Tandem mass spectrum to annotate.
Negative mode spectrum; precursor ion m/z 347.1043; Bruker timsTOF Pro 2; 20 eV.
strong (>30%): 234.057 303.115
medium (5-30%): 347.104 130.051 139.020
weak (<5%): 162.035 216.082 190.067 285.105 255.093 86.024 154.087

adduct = [M-H]-
neutral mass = 348.1121
precursor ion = C17H16FN2O5-
fragments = 303.115 C16H16FN2O3-, 162.035 C12H4N-, 130.051 C5H8NO3-
neutral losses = CO2 (carbon dioxide) to 303.115
formula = C17H17FN2O5
rdbe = 10
groups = carboxylic acid, amide, benzene ring, morpholine, aryl fluoride
smiles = O=C(O)C1COCCN1C(=O)CCc1ncc(-c2ccc(F)cc2)o1
